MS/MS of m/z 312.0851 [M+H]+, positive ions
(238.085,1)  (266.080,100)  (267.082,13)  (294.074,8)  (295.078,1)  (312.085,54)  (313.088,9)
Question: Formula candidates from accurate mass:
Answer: C10H15F6NOS (-0.1 ppm), C15H12F3NO3 (+2.9 ppm), C13H9N7O3 (+3.7 ppm), C13H12ClF2N5 (+9.3 ppm); 58 CHNOPSFCl formulas within 10 ppm
Question: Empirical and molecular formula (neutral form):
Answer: C15H12F3NO3
Question: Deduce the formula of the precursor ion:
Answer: C15H13F3NO3+
Question: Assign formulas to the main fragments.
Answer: 294.074 C15H11F3NO2+; 266.080 C14H11F3NO+
Question: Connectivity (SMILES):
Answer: O=C(O)C1(C(=O)NCC#Cc2ccc(C(F)(F)F)cc2)CC1
Question: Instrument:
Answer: Bruker timsTOF Pro 2
Question: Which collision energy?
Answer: 20 eV
Question: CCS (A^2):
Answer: 171.9
